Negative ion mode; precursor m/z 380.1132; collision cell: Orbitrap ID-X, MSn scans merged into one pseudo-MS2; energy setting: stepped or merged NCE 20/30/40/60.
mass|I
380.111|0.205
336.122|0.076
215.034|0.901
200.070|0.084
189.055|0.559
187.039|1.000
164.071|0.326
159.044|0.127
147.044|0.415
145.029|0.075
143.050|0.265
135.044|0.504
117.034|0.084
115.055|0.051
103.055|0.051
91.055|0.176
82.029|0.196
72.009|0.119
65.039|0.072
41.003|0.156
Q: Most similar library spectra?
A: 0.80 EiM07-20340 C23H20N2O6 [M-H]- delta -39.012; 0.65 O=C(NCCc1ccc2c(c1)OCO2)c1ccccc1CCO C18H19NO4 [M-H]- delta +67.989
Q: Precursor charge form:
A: [M-H]-
Q: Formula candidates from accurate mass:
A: C13H20F5NO6 (-1.6 ppm), C21H19NO6 (-2.0 ppm), C16H22F3NO4S (-4.4 ppm); 62 CHNOPSFCl formulas within 5 ppm
Q: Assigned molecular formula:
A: C21H19NO6
Q: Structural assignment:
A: Cc1c(CC(=O)NC(Cc2ccccc2)C(=O)O)c(=O)oc2cc(O)ccc12
Q: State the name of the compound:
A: EiM07-28439
